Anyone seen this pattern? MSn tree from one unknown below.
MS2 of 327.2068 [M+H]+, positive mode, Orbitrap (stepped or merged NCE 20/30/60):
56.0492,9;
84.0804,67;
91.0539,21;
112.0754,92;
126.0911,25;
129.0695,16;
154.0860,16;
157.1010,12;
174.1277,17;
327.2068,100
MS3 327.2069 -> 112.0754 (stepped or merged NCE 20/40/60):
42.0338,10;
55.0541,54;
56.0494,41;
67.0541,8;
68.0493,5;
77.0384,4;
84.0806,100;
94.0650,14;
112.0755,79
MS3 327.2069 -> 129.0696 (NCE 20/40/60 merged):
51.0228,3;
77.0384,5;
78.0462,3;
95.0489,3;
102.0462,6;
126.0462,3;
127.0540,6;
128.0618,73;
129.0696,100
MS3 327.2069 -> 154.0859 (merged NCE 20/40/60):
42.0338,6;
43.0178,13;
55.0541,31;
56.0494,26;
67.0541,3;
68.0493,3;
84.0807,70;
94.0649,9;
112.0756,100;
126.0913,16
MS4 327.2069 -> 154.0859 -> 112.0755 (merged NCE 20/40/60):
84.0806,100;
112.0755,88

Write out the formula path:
C20H27N2O2+ -(C14H17NO)-> C6H10NO+
C20H27N2O2+ -(C10H18N2O2)-> C10H9+
C20H27N2O2+ -(C12H15N)-> C8H12NO2+ -(C2H2O)-> C6H10NO+
Q: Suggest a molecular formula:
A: C20H26N2O2
Q: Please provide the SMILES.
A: CC(=O)N1CCC(C(=O)N2CC3(CC(c4ccccc4)C3)C2)CC1
